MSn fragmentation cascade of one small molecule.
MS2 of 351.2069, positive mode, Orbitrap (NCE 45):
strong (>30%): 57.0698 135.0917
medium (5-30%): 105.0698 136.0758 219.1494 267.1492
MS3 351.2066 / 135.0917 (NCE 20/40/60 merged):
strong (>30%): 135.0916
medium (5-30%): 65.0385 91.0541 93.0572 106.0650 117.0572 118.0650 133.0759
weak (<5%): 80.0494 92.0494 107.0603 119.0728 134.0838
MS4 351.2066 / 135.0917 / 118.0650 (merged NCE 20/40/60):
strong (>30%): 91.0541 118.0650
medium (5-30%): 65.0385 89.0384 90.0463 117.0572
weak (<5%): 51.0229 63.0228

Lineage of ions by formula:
C22H27N2O2+, minus C14H16O2 gives C8H11N2+, minus H3N gives C8H8N+
Ion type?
[M+H]+
Assigned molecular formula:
C22H26N2O2
Structure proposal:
Cc1cccc(CC(=O)Nc2ccc3c(c2)N(C(=O)C(C)(C)C)CC3)c1
